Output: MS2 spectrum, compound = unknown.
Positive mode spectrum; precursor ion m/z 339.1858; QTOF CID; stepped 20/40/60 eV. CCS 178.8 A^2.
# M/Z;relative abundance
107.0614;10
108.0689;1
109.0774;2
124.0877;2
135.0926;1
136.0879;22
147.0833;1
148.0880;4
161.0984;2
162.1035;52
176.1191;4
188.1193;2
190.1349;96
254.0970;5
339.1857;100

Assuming [M+H]+, subtracting the adduct gives 339.1858 - 1.0073 = 338.1785 Da for the neutral.
Searched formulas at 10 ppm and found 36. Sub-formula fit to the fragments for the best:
C13H27FN4O3S -0.8 ppm, 100%
C14H31N2O3PS -2.3 ppm, 100%
C16H26N4O2S +2.6 ppm, 100%
C15H28ClFN2O3 +3.8 ppm, 100%
C14H28FN2O4P +4.3 ppm, 100%
No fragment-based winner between C16H26N4O2S and C13H27FN4O3S; C16H26N4O2S is assigned (+2.6 ppm, RDBE 6).
Assign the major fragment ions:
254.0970 C11H16N3O2S+, loss of C5H11N
190.1349 C11H16N3+, loss of C5H11NO2S
176.1191 C10H14N3+, loss of C6H13NO2S
162.1035 C9H12N3+, loss of C7H15NO2S
148.0880 C8H10N3+, loss of C8H17NO2S
136.0879 C7H10N3+, loss of C9H17NO2S
107.0614 C6H7N2+, loss of C10H20N2O2S
Substructures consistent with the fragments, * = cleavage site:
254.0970 *S(=O)(=O)C1CCCN(c2nc(C)cc(C)n2)C1
190.1349 *C1CCCN(c2nc(C)cc(C)n2)C1
107.0614 *c1nc(C)cc(C)n1
In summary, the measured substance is Cc1cc(C)nc(N2CCCC(S(=O)(=O)NC3CCCC3)C2)n1, of composition C16H26N4O2S.
